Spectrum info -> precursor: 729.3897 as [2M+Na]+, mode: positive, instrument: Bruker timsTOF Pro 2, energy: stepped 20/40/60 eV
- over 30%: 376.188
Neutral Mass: 353.1991
Formula: C22H27NO3
Fragments: 376.188 C22H27NNaO3+
Rdbe: 10
